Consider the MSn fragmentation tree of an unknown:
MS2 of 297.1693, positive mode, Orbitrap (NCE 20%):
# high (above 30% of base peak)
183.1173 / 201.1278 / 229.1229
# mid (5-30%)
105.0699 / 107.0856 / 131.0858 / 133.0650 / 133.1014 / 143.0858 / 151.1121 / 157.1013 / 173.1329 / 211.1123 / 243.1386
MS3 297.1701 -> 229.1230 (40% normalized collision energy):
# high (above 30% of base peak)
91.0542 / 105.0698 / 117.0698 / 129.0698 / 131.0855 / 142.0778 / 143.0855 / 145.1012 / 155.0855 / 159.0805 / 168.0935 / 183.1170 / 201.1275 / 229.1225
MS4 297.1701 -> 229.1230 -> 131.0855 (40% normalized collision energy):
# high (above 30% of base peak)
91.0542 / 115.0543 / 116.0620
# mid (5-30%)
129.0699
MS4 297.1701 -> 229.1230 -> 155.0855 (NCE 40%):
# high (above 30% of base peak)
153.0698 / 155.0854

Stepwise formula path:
C16H25O5+ -(CH8O3)-> C15H17O2+ -(C5H6O2)-> C10H11+
C16H25O5+ -(CH8O3)-> C15H17O2+ -(C3H6O2)-> C12H11+
1. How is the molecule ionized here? [M+H]+
2. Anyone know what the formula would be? C16H24O5
3. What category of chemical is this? Sesquiterpenoids
4. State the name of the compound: METHYL 2-[4-ETHENYL-2,6-DIHYDROXY-3-(3-HYDROXYPROP-1-EN-2-YL)-4-METHYLCYCLOHEXYL]PROP-2-ENOATE
5. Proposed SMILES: C=CC1(C)CC(O)C(C(=C)C(=O)OC)C(O)C1C(=C)CO
6. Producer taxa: Centaurea aspera
